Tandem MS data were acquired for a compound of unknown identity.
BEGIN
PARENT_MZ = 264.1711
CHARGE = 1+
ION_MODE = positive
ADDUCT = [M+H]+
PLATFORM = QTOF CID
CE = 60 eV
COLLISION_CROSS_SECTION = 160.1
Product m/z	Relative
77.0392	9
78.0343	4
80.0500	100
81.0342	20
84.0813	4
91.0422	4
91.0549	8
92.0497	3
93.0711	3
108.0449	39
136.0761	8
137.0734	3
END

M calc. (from [M+H]+): 264.1711 - 1.0073 = 263.1638 Da
Considering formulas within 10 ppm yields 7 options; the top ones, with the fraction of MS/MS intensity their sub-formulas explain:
C7H21N9S -0.9 ppm, 53%
C14H21N3O2 +1.7 ppm, 98%
C7H18FN9O +7.6 ppm, 67%
Fragments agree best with C14H21N3O2, which has 6 rings plus double bonds and a +1.7 ppm error.
Observed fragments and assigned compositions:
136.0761 C8H10NO+, loss of C6H12N2O
108.0449 C6H6NO+, loss of C8H16N2O
81.0342 C5H5O+, loss of C9H17N3O
80.0500 C5H6N+, loss of C9H16N2O2
77.0392 C6H5+, loss of C8H17N3O2
The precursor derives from (3S)-4-[(6-ethoxypyridin-2-yl)methyl]-3-methyl-1,4-diazepan-2-one (C14H21N3O2), SMILES CCOc1cccc(CN2CCCNC(=O)C2C)n1.
